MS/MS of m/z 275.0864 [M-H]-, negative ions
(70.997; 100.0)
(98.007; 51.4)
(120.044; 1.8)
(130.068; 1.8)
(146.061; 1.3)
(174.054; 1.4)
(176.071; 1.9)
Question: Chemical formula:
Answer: C14H16N2O2S
Question: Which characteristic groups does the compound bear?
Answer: amide, alcohol, benzene ring, thiazole
Question: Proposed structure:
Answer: Cc1ncsc1C(=O)Nc1cccc(CCCO)c1
Question: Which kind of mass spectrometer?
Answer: Bruker timsTOF Pro 2
Question: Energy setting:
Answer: 40 eV
Question: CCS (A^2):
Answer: 165.5
